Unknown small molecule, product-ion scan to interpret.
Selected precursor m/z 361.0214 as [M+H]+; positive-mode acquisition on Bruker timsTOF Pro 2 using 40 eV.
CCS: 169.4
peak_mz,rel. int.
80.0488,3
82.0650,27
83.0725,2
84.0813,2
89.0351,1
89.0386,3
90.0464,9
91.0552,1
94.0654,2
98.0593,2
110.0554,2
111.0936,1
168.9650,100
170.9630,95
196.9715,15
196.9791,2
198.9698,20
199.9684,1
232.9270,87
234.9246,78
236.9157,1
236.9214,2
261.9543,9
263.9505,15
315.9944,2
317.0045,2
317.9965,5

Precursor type [M+H]+; M(neutral) = 361.0214 - 1.0073 = 360.0141 Da.
Elemental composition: C13H17BrN2O3S, -0.6 ppm, RDBE 6.
Main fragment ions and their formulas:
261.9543 C8H9BrNO2S+, loss of C5H9NO
232.9270 C7H6BrO2S+, loss of C6H12N2O
168.9650 C7H6Br+, loss of C6H12N2O3S
90.0464 C7H6+, loss of C6H12BrN2O3S
82.0650 C5H8N+, loss of C8H10BrNO3S
Cleaved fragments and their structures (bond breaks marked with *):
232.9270 *S(=O)(=O)c1ccc(Br)c(C)c1
168.9650 *c1ccc(Br)c(C)c1
90.0464 *c1ccc(*)c(C)c1
82.0650 *C1CCN(*)CC1
Conclusion: 1-(4-bromo-3-methylbenzenesulfonyl)piperidine-4-carboxamide, C13H17BrN2O3S, Cc1cc(S(=O)(=O)N2CCC(C(N)=O)CC2)ccc1Br.
